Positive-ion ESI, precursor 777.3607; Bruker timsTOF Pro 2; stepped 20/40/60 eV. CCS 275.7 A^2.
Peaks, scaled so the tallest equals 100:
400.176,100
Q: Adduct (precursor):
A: [2M+Na]+
Q: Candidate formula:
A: C21H23N5O2
